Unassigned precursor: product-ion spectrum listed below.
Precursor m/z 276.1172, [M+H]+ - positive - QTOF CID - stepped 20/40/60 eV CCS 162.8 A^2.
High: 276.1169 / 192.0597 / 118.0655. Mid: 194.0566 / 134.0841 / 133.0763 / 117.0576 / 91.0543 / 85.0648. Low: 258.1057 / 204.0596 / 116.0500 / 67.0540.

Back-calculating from [M+H]+, 276.1172 - 1.0073 yields a neutral mass of 275.1099 Da.
formula_candidates=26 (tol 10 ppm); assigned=C14H17N3OS; error=+2.5 ppm; rdbe=8
Assigned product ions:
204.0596 C10H10N3S+, loss of C4H8O
192.0597 C9H10N3S+, loss of C5H8O
91.0543 C7H7+, loss of C7H11N3OS
85.0648 C5H9O+, loss of C9H9N3S
Substructures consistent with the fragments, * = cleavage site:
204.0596 *CSc1nnc(-c2ccc(C)cc2)[nH]1
192.0597 *Sc1nnc(-c2ccc(C)cc2)[nH]1
91.0543 *c1ccc(C)cc1
85.0648 *CC1CCCO1
Identified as Cc1ccc(-c2nnc(SCC3CCCO3)[nH]2)cc1 (molecular formula C14H17N3OS).
